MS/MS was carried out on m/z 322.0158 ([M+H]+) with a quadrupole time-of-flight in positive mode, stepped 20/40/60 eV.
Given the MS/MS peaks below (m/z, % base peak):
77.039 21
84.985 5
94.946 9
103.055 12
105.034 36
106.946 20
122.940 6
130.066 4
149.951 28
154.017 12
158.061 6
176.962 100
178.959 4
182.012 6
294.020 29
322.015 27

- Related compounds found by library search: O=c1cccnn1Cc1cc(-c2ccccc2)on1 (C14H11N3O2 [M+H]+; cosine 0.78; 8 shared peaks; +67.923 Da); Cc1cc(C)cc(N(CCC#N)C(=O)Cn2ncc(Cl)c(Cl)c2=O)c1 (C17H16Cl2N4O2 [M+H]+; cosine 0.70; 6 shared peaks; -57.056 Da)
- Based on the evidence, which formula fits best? C14H9Cl2N3O2
- Count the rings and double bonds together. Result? 11
- Propose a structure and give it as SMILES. c1(-c2ccccc2)cc(Cn2ncc(Cl)c(Cl)c2=O)no1
